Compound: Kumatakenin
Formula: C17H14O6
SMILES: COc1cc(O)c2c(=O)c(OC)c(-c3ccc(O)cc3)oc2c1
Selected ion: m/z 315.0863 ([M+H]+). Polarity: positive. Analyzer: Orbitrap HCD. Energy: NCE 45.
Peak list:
m/z = 300.0627 | ab = 999 | ann = C16H12O6+ / m/z = 299.0551 | ab = 198 | ann = C16H11O6+ / m/z = 271.0600 | ab = 101 | ann = C15H11O5+ / m/z = 272.0680 | ab = 100 | ann = C15H12O5+ / m/z = 257.0443 | ab = 87 | ann = C14H9O5+ / m/z = 315.0862 | ab = 84 | ann = C17H15O6+ / m/z = 229.0496 | ab = 54 / m/z = 121.0283 | ab = 28
